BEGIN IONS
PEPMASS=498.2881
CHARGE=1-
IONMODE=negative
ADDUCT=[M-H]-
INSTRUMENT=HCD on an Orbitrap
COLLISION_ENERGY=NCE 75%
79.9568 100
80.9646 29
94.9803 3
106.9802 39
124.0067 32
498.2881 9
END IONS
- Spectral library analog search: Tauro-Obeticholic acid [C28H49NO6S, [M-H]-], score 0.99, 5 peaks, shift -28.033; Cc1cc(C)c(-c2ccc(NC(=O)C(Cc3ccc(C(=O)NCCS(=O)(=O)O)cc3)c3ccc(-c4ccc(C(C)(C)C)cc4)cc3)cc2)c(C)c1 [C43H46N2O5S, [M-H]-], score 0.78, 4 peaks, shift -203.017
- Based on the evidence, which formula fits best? C26H45NO6S
- Which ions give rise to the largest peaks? 124.0067 C2H6NO3S-; 106.9802 C2H3O3S-; 94.9803 CH3O3S-; 80.9646 HO3S-; 79.9568 O3S-
- Which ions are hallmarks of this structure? 124.0067 = taurine; 79.9568 = SO3 radical anion
- Classification: Bile acids, alcohols and derivatives
- What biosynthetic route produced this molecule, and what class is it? Terpenoids > Steroids
- Any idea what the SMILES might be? CC(CCC(=O)NCCS(=O)(=O)O)C1CCC2C3C(O)CC4CC(O)CCC4(C)C3CCC12C
- Organism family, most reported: Hominidae
